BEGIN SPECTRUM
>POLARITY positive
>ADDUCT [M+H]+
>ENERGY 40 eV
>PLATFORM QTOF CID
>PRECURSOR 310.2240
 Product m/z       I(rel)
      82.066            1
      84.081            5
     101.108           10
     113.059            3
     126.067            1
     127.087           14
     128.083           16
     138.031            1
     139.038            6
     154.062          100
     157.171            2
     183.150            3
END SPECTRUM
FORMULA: C15H27N5O2
SMILES: COc1cc(NC(=O)NCC2CCN(C(C)(C)C)C2)nn1C
